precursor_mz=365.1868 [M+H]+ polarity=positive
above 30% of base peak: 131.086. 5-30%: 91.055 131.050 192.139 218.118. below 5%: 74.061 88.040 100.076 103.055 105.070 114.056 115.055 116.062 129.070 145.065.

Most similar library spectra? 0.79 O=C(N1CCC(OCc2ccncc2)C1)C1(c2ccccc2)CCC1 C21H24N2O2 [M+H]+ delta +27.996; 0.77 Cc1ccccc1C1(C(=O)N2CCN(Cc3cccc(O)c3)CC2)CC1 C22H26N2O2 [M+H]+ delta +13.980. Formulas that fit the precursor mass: C22H24N2O3 (+2.3 ppm), C12H22F6N6 (-4.1 ppm), C17H25ClN6O (+4.6 ppm), C17H33ClN2S2 (+5.9 ppm); 58 CHNOPSFCl formulas within 10 ppm. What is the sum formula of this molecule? C22H24N2O3. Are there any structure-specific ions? 91.055 = benzyl/tropylium. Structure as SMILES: O=C(NCc1coc2ccccc12)N1CCOC(CCc2ccccc2)C1. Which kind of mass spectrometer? Bruker timsTOF Pro 2. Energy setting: 40 eV. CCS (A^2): 183.6.
